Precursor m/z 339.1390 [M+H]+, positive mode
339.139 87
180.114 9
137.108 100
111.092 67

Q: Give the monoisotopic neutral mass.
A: 338.1310
Q: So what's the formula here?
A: C16H20ClFN4O
Q: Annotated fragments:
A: 180.114 C9H14N3O+; 111.092 C6H11N2+
Q: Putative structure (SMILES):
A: Cc1nn(C)c(C)c1C(C)NC(=O)NCc1ccc(F)c(Cl)c1
Q: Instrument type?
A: Bruker timsTOF Pro 2
Q: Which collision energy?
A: 20 eV
Q: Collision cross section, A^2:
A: 170.8
